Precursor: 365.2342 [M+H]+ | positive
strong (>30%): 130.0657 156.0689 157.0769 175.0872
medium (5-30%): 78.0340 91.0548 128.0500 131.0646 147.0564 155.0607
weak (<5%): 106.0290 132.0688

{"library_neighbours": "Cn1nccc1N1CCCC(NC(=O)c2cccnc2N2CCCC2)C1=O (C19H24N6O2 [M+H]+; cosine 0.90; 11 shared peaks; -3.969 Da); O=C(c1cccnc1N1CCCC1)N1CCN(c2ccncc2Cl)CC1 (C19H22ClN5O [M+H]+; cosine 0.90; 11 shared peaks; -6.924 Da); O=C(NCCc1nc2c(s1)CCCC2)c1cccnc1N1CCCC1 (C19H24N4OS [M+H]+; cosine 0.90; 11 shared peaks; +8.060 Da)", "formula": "C22H28N4O", "fragments": "175.0872 C10H11N2O+; 157.0769 C10H9N2+; 156.0689 C10H8N2+; 130.0657 C9H8N+; 91.0548 C7H7+", "rdbe": "11", "smiles": "O=C(NC1CCN(Cc2ccccc2)CC1)c1cccnc1N1CCCC1", "instrument": "Bruker timsTOF Pro 2", "collision_energy": "60 eV", "ccs": "191.2"}
